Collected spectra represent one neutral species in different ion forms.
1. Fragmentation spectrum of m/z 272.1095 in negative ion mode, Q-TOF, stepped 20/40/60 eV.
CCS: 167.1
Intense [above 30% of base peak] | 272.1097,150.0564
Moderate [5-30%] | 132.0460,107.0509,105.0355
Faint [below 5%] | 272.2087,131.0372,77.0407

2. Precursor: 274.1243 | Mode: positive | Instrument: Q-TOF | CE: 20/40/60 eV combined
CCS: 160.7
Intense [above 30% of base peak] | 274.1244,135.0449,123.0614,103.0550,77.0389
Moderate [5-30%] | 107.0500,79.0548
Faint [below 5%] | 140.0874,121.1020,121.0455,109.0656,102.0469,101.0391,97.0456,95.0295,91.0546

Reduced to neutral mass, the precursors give 273.1168 from 272.1095 as [M-H]-, 273.1170 from 274.1243 as [M+H]+.
Question: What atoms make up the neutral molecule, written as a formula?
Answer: C16H16FNO2
Question: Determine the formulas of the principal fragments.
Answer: from the [M+H]+ precursor, 140.0874 C8H11FN+; 135.0449 C8H7O2+; 123.0614 C8H8F+; 79.0548 C6H7+; 77.0389 C6H5+
Question: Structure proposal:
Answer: Cc1ccc(O)c(C(=O)NCCc2ccc(F)cc2)c1
